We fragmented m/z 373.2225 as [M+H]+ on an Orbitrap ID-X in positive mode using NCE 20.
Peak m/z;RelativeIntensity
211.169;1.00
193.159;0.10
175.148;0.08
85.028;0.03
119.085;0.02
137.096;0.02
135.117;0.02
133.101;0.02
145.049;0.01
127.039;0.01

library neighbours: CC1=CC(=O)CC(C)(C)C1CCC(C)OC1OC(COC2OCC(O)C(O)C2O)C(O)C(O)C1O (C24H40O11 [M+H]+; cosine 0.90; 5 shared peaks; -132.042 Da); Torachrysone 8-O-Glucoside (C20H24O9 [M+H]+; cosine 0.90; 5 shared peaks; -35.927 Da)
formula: C19H32O7
fragments: 211.169 C13H23O2+; 193.159 C13H21O+; 175.148 C13H19+
np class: Terpenoids > Apocarotenoids
smiles: CC1=C(CCC(C)OC2OC(CO)C(O)C(O)C2O)C(C)(C)CCC1=O
name: Megastigm-5-en-4-one 9-glucoside
reported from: Lamium album
